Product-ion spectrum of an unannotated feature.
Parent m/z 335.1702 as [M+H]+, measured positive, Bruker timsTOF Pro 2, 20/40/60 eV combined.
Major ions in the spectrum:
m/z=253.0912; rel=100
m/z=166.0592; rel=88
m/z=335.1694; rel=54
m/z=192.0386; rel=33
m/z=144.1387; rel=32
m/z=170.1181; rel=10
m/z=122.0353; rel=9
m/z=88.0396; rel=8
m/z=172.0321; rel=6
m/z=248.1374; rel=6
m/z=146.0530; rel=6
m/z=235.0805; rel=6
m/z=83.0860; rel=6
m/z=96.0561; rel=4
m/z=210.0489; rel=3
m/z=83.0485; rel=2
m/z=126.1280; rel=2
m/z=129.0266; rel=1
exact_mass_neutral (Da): 334.1617. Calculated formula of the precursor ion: C14H22F3N4O2+. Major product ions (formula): 253.0912 C8H12F3N4O2+; 192.0386 C6H5F3N3O+; 172.0321 C6H4F2N3O+; 170.1181 C9H16NO2+; 166.0592 C5H7F3N3+; 144.1387 C8H18NO+; 122.0353 C5H4N3O+; 88.0396 C3H6NO2+. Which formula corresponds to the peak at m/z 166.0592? C5H7F3N3+. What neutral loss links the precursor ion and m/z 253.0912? C6H10. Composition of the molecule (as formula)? C14H21F3N4O2. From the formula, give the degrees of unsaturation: 5. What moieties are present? alcohol, urea, pyrazole, trifluoromethyl. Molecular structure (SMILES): O=C(Nc1ccn(CC(F)(F)F)n1)N(CCO)C1CCCCC1. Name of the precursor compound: 1-cyclohexyl-1-(2-hydroxyethyl)-3-[1-(2,2,2-trifluoroethyl)-1H-pyrazol-3-yl]urea.
